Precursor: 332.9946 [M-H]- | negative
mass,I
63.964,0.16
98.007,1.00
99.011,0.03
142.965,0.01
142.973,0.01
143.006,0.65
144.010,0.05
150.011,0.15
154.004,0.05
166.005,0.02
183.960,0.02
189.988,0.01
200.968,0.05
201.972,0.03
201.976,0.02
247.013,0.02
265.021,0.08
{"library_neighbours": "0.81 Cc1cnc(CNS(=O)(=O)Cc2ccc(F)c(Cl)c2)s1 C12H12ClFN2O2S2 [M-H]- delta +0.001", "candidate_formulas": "C9H13ClFO8P (-0.5 ppm), C12H12ClFN2O2S2 (+1.8 ppm), C10H8F6N2S2 (-4.3 ppm); 113 CHNOPSFCl formulas within 10 ppm", "formula": "C12H12ClFN2O2S2", "smiles": "Cc1cnc(CNS(=O)(=O)Cc2cc(Cl)ccc2F)s1", "name": "1-(5-chloro-2-fluorophenyl)-N-[(5-methyl-1,3-thiazol-2-yl)methyl]methanesulfonamide", "instrument": "Bruker timsTOF Pro 2", "collision_energy": "40 eV", "ccs": "171.5"}
